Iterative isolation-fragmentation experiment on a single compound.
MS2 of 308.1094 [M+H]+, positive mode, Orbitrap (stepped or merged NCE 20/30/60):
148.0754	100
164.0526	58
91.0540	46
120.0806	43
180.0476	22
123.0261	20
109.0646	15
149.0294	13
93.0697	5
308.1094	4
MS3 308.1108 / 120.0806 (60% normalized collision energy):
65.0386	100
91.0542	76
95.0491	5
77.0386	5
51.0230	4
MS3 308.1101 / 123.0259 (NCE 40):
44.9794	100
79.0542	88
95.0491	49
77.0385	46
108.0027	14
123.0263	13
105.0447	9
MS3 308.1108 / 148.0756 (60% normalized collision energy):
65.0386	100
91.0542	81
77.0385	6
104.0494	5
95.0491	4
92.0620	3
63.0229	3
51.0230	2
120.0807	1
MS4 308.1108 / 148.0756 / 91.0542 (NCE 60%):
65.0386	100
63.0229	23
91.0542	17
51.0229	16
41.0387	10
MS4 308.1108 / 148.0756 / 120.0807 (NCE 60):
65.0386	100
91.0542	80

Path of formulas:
C19H18NOS+, minus C11H8OS gives C8H10N+
Elemental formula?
C19H17NOS
Class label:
Benzenoids > Naphthalenes
SMILES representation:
Cc1cccc(N(C)C(=S)Oc2ccc3ccccc3c2)c1
What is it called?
tolnaftate
